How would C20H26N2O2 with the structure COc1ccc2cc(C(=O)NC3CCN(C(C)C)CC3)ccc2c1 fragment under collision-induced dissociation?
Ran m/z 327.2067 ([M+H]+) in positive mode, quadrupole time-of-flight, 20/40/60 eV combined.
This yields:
114.047 6 C9H6+
126.128 9 C8H16N+
127.055 5 C10H7+
128.062 5 C10H8+
142.042 26 C10H6O+
157.065 57 C11H9O+
185.060 100 C12H9O2+
327.208 76 C20H27N2O2+
Ion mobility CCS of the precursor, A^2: 185.5
